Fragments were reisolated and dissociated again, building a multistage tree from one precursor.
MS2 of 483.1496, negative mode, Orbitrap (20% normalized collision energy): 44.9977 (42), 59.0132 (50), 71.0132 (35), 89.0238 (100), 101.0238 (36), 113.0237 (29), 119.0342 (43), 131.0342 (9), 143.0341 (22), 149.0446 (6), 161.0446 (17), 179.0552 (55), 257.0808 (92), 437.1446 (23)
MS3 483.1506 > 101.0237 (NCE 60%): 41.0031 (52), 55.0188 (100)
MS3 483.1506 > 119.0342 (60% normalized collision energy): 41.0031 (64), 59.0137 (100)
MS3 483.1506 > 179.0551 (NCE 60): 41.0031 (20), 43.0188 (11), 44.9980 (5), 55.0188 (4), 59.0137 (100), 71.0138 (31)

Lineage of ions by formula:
C22H27O12- -(C18H22O9)-> C4H5O3-
C22H27O12- -(C18H20O8)-> C4H7O4-
C22H27O12- -(C16H16O6)-> C6H11O6-
adduct: [M+HCOO]-
formula: C21H26O10
class: Organoheterocyclic compounds / Benzopyrans
np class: Polyketides; Chromanes
smiles: Cc1cc(=O)c2c(O)c3c(cc2o1)OC(C)(C)C(OC1OC(CO)C(O)C(O)C1O)C3
name: sec-o-Glucosylhamaudol
